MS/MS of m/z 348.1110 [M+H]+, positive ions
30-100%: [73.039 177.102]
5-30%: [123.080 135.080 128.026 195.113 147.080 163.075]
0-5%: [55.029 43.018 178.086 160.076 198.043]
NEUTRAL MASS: 347.1037
FORMULA: C17H18ClN3O3
PRECURSOR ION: C17H19ClN3O3+
FRAGMENTS: 195.113 C10H15N2O2+, 177.102 C10H13N2O+, 163.075 C10H11O2+, 147.080 C10H11O+, 135.080 C9H11O+, 128.026 C6H7ClN+, 123.080 C8H11O+, 73.039 C2H5N2O+
RDBE: 10
GROUPS: amide; urea; benzene ring; aryl chloride
SMILES: Cc1cccc(OCC(=O)NNC(=O)Nc2cccc(Cl)c2)c1C
INSTRUMENT: Orbitrap ID-X
COLLISION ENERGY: NCE 30
